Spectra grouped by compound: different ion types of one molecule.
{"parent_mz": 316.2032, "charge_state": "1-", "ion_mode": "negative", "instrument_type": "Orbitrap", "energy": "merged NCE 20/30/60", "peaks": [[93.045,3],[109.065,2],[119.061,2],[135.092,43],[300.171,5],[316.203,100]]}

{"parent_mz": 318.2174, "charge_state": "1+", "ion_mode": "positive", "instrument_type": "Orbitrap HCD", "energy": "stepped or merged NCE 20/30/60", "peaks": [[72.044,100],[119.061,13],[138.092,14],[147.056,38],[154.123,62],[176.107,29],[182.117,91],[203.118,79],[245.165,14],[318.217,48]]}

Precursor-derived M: 317.2105 from 316.2032 as [M-H]-; 317.2101 from 318.2174 as [M+H]+.
Give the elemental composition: C18H27N3O2. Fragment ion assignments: from the [M-H]- precursor, 300.171 C17H22N3O2-, 135.092 C8H11N2-. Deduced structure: CC(C)c1cncc(NC(=O)C2CCC(C(=O)N(C)C)CC2)c1.
